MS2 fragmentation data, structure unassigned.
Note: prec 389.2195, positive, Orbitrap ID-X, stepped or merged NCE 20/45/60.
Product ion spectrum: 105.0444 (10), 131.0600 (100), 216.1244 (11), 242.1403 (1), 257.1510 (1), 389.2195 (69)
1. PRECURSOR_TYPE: [M+H]+
2. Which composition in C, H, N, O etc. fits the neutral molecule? C21H24N8
3. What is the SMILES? Cc1cc(C)n(-c2cc(N3CCN(Cc4cn5ccccc5n4)CC3)ncn2)n1
